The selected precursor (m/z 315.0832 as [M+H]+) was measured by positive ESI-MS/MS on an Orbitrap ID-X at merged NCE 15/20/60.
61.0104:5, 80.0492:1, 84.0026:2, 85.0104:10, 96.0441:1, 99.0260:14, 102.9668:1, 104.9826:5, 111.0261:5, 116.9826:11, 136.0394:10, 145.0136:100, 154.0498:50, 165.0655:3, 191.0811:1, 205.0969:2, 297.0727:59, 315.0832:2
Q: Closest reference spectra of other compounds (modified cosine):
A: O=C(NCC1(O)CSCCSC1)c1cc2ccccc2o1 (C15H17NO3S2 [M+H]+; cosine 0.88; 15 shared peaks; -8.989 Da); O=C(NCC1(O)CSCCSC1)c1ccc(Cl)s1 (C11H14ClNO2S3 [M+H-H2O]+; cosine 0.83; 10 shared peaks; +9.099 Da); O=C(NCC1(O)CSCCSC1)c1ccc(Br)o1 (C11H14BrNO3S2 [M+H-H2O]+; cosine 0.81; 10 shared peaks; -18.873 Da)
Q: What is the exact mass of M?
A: 314.0759
Q: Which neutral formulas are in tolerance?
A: C13H18N2O3S2 (+0.1 ppm), C10H14ClF3N4O2 (+0.6 ppm), C21H14OS (-2.0 ppm), C11H19ClO8 (-2.9 ppm); 31 CHNOPSFCl formulas within 5 ppm
Q: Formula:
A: C13H18N2O3S2
Q: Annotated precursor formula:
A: C13H19N2O3S2+
Q: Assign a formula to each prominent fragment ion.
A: 297.0727 C13H17N2O2S2+; 145.0136 C6H9S2+; 99.0260 C5H7S+
Q: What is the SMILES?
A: Cn1cccc(C(=O)NCC2(O)CSCCSC2)c1=O
